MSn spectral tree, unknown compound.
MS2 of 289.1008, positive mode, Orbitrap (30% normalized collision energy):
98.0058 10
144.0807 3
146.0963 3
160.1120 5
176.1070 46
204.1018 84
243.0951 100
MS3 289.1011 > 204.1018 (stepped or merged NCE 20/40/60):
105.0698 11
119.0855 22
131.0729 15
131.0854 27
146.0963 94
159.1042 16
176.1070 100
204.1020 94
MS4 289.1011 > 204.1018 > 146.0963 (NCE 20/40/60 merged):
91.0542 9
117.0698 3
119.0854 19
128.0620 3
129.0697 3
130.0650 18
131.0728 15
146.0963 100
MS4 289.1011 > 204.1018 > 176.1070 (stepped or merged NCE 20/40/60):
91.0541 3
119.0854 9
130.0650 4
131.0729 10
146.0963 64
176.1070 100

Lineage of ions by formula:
C15H17N2O2S+ -(C3H3NS)-> C12H14NO2+ -(C2H2O2)-> C10H12N+
C15H17N2O2S+ -(C3H3NS)-> C12H14NO2+ -(CO)-> C11H14NO+
Adduct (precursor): [M+H]+
Which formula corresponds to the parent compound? C15H16N2O2S
Canonical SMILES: Cc1cccc2c1CCN(Cc1nccs1)C2C(=O)O
